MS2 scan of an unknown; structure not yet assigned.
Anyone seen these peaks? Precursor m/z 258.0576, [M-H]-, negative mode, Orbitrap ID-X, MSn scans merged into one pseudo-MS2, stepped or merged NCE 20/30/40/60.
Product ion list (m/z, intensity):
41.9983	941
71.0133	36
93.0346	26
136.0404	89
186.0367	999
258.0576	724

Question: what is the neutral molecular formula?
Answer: C11H11F2NO4
Question: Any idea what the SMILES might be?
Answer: O=C(O)CCNC(=O)c1cccc(OC(F)F)c1
